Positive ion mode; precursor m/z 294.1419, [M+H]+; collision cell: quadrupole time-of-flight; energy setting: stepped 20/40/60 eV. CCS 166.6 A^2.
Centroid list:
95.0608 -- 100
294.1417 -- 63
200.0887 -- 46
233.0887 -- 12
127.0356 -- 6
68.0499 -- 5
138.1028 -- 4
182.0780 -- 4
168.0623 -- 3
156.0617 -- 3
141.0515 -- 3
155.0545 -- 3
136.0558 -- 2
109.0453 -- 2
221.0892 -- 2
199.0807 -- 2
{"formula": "C15H17F2N3O", "smiles": "Cc1c[nH]nc1CN1CCOC(c2ccc(F)cc2F)C1"}
